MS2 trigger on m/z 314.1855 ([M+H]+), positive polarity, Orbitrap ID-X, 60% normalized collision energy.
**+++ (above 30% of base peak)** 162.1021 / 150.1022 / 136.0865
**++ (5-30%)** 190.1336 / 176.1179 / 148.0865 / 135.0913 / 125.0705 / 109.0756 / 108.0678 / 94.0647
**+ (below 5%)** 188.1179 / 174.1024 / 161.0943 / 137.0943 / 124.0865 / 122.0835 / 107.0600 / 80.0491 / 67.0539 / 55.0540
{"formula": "C18H23N3O2", "smiles": "O(C)c1ccc(OC2CCN(c3ncc(C)c(C)n3)CC2)cc1"}
